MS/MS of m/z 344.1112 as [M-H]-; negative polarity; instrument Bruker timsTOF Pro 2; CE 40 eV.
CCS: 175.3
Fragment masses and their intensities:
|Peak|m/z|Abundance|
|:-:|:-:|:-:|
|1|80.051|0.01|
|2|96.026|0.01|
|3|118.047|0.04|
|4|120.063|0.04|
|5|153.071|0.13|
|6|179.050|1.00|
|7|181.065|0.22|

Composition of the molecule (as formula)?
C19H17F2NO3
Structural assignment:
O=C(O)c1ccccc1-c1ccccc1C(=O)N1CCCC(F)(F)C1
Which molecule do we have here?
2'-(3,3-difluoropiperidine-1-carbonyl)-[1,1'-biphenyl]-2-carboxylic acid
